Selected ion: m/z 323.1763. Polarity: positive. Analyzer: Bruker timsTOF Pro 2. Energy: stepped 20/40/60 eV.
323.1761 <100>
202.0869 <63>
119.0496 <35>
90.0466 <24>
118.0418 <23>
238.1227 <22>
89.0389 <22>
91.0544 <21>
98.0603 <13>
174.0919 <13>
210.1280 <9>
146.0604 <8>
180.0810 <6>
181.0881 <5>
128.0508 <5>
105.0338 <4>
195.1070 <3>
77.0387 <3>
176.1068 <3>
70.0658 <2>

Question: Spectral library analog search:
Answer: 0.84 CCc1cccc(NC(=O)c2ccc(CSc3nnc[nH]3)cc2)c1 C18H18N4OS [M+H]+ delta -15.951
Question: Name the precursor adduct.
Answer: [M+H]+
Question: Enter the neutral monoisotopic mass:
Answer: 322.1681
Question: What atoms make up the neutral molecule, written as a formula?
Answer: C20H22N2O2
Question: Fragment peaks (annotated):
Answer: 238.1227 C16H16NO+, 202.0869 C12H12NO2+, 119.0496 C8H7O+, 118.0418 C8H6O+, 98.0603 C5H8NO+, 91.0544 C7H7+, 90.0466 C7H6+, 89.0389 C7H5+
Question: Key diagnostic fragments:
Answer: 91.0544 = benzyl/tropylium
Question: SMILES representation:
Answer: CCc1cccc(NC(=O)c2ccc(CN3CCCC3=O)cc2)c1
